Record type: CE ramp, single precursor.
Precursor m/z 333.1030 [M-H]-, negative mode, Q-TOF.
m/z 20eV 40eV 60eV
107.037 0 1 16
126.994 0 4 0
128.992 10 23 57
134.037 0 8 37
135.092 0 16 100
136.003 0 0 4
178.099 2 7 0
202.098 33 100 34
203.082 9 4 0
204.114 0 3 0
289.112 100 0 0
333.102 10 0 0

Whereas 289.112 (C14H17N4OS-) is the most intense fragment under gentle conditions, 135.092 (C8H11N2-) prevails under harsh ones.
Q: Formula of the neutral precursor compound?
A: C15H18N4O3S
Q: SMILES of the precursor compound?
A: O=C(O)c1csc(CCNC(=O)c2ccn(C3CCCC3)n2)n1
